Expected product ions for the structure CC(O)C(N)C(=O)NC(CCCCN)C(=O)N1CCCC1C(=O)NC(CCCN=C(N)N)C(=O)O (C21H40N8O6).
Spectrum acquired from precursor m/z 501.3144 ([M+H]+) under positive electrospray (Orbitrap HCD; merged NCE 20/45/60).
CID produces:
Peak m/z:
70.065 86.060 129.102 176.092 246.120 263.146 409.204 501.313
abundance:
0.91 0.39 0.43 0.94 0.37 1.00 0.67 0.58
ion:
[C4H8N+] [C4H8NO+] [C6H13N2O+] - - - - [C21H41N8O6+]
